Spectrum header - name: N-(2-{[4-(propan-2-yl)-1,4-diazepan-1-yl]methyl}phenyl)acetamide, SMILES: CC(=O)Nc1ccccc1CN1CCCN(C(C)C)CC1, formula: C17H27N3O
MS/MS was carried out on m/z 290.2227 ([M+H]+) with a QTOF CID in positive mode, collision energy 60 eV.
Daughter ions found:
106.0662 100 C7H8N+
130.0661 8 C9H8N+
77.0390 8 C6H5+
79.0547 8 C6H7+
148.0765 2 C9H10NO+
Collision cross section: 163.1
